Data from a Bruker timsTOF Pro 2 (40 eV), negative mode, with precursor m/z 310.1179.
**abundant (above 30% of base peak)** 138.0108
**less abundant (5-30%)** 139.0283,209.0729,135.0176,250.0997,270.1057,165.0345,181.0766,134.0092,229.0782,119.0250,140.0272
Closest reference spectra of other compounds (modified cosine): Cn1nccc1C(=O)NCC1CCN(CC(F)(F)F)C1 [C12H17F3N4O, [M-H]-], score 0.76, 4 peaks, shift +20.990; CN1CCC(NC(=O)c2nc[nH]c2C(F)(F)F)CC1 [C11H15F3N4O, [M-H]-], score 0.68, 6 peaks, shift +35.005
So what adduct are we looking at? [M-H]-
Anyone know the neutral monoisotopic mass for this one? 311.1245
Which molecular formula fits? C15H16F3N3O
Output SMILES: Cc1ccccc1CC(C)NC(=O)c1nc[nH]c1C(F)(F)F
